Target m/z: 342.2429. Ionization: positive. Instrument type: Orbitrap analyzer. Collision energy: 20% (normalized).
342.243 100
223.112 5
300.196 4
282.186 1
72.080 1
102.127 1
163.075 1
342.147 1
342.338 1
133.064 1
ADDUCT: [M+H]+
NEUTRAL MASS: 341.2355
CANDIDATE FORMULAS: C22H31NO2 (+0.4 ppm), C15H31N7S (-1.6 ppm), C12H29F2N7O2 (+1.6 ppm), C12H32FN7OS (-4.9 ppm); 11 CHNOPSFCl formulas within 5 ppm
FORMULA: C22H31NO2
FRAGMENTS: 300.196 C19H26NO2+; 223.112 C16H15O+
NEUTRAL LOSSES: C3H6 (propene) to 300.196
CLASS: Diphenylmethanes
NAME: Desfesoterodine
SMILES: CC(C)N(CCC(c1ccccc1)c1cc(CO)ccc1O)C(C)C
